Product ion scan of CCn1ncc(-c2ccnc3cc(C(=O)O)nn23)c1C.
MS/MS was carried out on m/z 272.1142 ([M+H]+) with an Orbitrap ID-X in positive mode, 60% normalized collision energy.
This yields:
(42.0337,391),(78.0335,188) = C5H4N+,(80.0491,140) = C5H6N+,(105.0445,692),(106.0397,289),(107.0601,344) = C6H7N2+,(117.0444,164),(119.0603,141),(124.0503,134),(132.0555,858)
(133.0758,129),(135.0915,166),(138.0298,126),(143.0604,193),(144.0556,283),(156.0554,543),(158.0586,396),(171.0665,999),(183.0665,241) = C10H7N4+,(198.0775,574) = C10H8N5+
